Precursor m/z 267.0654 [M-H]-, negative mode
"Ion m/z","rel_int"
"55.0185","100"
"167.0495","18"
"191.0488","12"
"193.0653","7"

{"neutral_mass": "268.0736", "formula": "C16H12O4", "class": "Dibenzofurans", "groups": "carboxylic acid; ketone; benzene ring; furan", "smiles": "c1cc2oc3ccccc3c2cc1C(=O)CCC(=O)O", "name": "Furobufen", "instrument": "Orbitrap ID-X", "collision_energy": "NCE 60"}
